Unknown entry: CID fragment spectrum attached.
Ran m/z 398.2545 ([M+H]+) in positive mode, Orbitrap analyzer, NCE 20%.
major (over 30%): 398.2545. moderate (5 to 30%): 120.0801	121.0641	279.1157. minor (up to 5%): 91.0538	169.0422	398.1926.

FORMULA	C22H31N5O2
NAME	3-{1-[6-(ETHYLAMINO)PYRIMIDIN-4-YL]PIPERIDIN-4-YL}-N-[(4-METHOXYPHENYL)METHYL]PROPANAMIDE
SMILES	CCNc1cc(N2CCC(CCC(=O)NCc3ccc(OC)cc3)CC2)ncn1
